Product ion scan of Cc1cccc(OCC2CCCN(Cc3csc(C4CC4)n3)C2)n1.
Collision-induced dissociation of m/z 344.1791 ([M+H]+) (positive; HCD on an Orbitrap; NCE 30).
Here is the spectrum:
235.1262   999 [C13H19N2S+], 138.0368   158 [C7H8NS+], 181.0791   53 [C9H13N2S+], 344.1788   38 [C19H26N3OS+]
